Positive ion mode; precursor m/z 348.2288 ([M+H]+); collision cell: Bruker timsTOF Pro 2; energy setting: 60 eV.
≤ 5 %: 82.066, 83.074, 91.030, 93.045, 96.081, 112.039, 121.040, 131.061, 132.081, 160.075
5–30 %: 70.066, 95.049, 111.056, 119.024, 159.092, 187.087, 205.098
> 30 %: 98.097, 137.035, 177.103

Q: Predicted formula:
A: C19H29N3O3
Q: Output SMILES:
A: n1cc(NC(=O)C2(OCC)CCCC2)ccc1OC1CCN(C)CC1
